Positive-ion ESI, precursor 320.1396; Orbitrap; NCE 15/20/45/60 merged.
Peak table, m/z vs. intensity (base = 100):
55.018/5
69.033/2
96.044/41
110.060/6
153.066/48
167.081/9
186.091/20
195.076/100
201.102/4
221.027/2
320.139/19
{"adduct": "[M+H]+", "formula": "C16H18FN3O3", "smiles": "Cc1ccc(NC(=O)CCc2c(C)[nH]c(=O)n(C)c2=O)cc1F"}
